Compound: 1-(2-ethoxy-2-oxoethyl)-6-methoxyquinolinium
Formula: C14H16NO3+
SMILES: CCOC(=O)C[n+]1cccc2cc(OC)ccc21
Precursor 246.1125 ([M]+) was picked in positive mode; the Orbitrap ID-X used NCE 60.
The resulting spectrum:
30-100% at m/z 98.096.
5-30% at m/z 175.063,218.082,70.065,159.068,173.084,55.054.
0-5% at m/z 172.076.
